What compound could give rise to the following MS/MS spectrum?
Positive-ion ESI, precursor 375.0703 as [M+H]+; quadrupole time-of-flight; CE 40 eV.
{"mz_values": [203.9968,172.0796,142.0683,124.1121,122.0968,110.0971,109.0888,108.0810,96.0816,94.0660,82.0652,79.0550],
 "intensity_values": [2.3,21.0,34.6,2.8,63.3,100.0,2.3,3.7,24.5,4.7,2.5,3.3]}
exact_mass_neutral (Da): 374.0623. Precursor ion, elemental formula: C16H21Cl2N2O2S+. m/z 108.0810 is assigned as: C7H10N+. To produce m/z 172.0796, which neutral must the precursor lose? C8H7Cl2NO. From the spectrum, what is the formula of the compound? C16H20Cl2N2O2S. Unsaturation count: 7. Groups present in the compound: secondary amine, benzene ring, pyrrolidine, aryl chloride. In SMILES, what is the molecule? O=C(Cc1c(Cl)cccc1Cl)N=S1(=O)CCCC2(CCCN2)C1.
